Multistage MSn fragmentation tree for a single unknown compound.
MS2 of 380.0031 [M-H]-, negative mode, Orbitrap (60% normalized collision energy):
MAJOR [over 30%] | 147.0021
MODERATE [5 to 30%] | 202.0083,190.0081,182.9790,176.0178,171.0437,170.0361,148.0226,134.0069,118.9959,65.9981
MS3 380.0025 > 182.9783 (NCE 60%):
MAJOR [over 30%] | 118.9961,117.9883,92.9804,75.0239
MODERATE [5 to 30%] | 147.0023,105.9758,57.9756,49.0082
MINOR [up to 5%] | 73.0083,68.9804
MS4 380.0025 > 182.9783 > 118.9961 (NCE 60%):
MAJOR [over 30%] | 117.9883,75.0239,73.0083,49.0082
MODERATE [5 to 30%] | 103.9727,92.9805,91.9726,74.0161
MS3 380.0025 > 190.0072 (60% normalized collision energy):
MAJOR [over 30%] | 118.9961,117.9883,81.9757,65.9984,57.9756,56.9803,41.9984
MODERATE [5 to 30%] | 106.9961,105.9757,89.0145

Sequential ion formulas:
C16H12Cl2N3O2S- -(C9H8ClNO2)-> C7H4ClN2S-
- What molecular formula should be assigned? C16H13Cl2N3O2S
- Annotation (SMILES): O=C(NCC(O)c1cccc(Cl)c1)c1cn[nH]c1-c1ccc(Cl)s1
